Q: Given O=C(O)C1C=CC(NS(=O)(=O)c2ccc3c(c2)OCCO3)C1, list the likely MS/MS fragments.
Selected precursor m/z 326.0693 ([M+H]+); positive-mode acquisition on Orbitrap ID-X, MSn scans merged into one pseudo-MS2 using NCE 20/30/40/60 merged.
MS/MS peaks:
picco 51.0229: 191 C4H3+; picco 55.0178: 257 C3H3O+; picco 65.0385: 295 C5H5+; picco 79.0178: 186 C5H3O+; picco 91.0541: 374 C7H7+; picco 93.0334: 266 C6H5O+; picco 107.0127: 1000 C6H3O2+; picco 153.0545: 539; picco 168.0768: 418; picco 199.0061: 726 C8H7O4S+
